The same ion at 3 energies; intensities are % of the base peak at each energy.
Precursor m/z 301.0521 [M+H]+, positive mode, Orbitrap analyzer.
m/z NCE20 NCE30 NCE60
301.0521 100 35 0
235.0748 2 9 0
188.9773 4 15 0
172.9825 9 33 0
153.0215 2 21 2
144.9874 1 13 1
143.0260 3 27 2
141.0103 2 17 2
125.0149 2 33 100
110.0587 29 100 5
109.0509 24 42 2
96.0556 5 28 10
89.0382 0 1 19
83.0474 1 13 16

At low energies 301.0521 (C11H14ClN4O2S+) dominates the spectrum; 125.0149 (C7H6Cl+) does so at high energies.
Top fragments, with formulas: 188.9773 C7H6ClO2S+, 172.9825 C7H6ClOS+, 144.9874 C6H6ClS+, 125.0149 C7H6Cl+, 110.0587 C4H6N4+, 109.0509 C4H5N4+, 96.0556 C4H6N3+, 89.0382 C7H5+. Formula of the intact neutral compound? C11H13ClN4O2S. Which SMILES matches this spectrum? Cc1ccc(Cl)cc1S(=O)(=O)NCCc1ncn[nH]1.
